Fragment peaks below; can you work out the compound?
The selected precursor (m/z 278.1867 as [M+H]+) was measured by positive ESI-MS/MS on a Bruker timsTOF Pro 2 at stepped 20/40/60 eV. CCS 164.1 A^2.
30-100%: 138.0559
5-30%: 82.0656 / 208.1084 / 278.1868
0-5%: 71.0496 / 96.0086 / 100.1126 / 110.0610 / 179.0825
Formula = C15H23N3O2
Groups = amide; nitrile
Smiles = CC(C)c1ocnc1C(=O)N(CCC#N)CC(C)(C)C
